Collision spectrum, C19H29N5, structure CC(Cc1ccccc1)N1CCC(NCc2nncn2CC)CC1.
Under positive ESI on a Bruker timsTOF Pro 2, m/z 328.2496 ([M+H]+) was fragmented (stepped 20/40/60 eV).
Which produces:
faint: m/z 148.113	131.086	84.082	70.041
moderate: m/z 202.159	200.144	119.086	98.072
intense: m/z 328.250	231.186	174.128	91.055
Collision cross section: 178.8
